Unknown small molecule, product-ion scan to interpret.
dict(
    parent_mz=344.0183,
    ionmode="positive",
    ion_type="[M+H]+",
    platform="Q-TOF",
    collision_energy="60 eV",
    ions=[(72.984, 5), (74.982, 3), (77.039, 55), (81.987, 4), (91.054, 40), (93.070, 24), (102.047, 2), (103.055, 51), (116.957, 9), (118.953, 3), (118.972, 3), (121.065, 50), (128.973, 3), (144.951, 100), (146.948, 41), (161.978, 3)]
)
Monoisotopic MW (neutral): 343.0104
What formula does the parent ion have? C14H15ClNO3S2+
Main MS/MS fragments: 144.951 C5H2ClOS+, 103.055 C8H7+, 77.039 C6H5+
What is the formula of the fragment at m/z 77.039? C6H5+
For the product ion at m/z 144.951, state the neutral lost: C9H13NO2S
Marker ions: 91.054 = benzyl/tropylium, 77.039 = phenyl
Which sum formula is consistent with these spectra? C14H14ClNO3S2
What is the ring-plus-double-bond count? 8
Groups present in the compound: amide, sulfone, benzene ring, thiophene, aryl chloride
What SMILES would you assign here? c1cc(S(C)(=O)=O)ccc1C(C)NC(=O)c1sccc1Cl
